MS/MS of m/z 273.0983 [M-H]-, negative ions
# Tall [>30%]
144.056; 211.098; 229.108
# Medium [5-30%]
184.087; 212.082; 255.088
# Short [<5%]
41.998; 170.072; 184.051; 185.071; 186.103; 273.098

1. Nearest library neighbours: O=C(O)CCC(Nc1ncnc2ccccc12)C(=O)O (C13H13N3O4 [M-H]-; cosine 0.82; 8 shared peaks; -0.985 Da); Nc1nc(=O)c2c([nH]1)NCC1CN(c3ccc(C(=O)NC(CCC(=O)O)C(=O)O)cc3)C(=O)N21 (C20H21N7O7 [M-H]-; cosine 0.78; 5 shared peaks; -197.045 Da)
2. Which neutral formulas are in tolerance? C13H22O2S2 (-2.0 ppm), C13H14N4O3 (-3.7 ppm), C7H19ClN4O5 (+4.3 ppm); 14 CHNOPSFCl formulas within 5 ppm
3. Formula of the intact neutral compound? C13H14N4O3
4. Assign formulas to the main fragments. 229.108 C12H13N4O-, 212.082 C12H10N3O-, 211.098 C12H11N4-, 184.087 C11H10N3-, 144.056 C8H6N3-
5. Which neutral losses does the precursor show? CO2 (carbon dioxide) to 229.108, C5H7NO3 (pyroglutamic acid) to 144.056
6. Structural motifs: carboxylic acid, amide, benzene ring, pyrimidine
7. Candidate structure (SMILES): NC(=O)CCC(Nc1ncnc2ccccc12)C(=O)O
8. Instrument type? Orbitrap ID-X
9. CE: NCE 30%
